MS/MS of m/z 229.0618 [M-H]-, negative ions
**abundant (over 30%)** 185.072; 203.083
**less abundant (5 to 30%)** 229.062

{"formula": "C12H10N2O3", "fragments": "185.072 C11H9N2O-", "smiles": "COc1ccccc1-c1ncc(C(=O)O)cn1", "instrument": "Orbitrap ID-X", "collision_energy": "15% (normalized)"}
